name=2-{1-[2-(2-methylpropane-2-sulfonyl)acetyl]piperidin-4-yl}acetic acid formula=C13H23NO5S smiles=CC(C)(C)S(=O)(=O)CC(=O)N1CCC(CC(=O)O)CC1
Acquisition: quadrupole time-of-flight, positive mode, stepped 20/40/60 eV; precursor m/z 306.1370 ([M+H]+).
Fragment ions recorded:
s (>30%)	186.1129 / 168.1024
m (5-30%)	126.0920 / 82.0661 / 250.0755 / 144.1025 / 128.0712 / 142.0868 / 232.0644 / 170.0819
w (<5%)	85.0655 / 185.1049 / 108.0813 / 152.0713 / 81.0707 / 84.0818 / 124.0765 / 83.0502
CCS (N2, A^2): 171.3
